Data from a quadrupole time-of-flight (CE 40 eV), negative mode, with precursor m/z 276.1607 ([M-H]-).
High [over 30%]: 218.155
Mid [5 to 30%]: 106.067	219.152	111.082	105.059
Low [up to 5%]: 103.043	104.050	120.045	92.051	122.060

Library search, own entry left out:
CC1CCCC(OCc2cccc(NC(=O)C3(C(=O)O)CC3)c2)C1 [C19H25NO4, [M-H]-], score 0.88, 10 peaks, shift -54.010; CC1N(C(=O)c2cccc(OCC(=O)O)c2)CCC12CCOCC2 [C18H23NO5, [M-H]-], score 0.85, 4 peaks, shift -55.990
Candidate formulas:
C16H23NO3 (+0.7 ppm), C13H24FNO4 (-3.5 ppm), C11H24ClN5O (+3.7 ppm); 9 CHNOPSFCl formulas within 10 ppm
Give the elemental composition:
C16H23NO3
Which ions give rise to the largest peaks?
218.155 C14H20NO-; 120.045 C7H6NO-; 111.082 C7H11O-; 106.067 C7H8N-; 105.059 C7H7N-; 104.050 C7H6N-; 103.043 C7H5N-
Structural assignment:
c1(COC2CCCC(C)C2)cccc(NC(=O)CO)c1
